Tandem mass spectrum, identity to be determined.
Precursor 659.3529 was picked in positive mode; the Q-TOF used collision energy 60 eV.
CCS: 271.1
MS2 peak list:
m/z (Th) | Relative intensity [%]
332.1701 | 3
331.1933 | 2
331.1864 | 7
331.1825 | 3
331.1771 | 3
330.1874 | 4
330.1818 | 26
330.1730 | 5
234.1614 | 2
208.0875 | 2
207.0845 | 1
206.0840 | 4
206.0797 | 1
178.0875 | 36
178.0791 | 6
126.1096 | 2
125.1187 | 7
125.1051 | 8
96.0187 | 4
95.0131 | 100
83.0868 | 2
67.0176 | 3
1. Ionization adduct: [2M+H]+
2. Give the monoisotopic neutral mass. 329.1739
3. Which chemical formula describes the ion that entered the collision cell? C36H47N6O6+
4. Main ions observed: 330.1818 C18H24N3O3+, 178.0875 C10H12NO2+, 95.0131 C5H3O2+
5. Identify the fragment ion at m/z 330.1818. C18H24N3O3+
6. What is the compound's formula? C18H23N3O3
7. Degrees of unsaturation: 9
8. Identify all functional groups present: amide; piperidine; furan
9. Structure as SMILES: O=C(c1ccoc1)N1CCC(c2nc(C3CCCCC3)no2)CC1
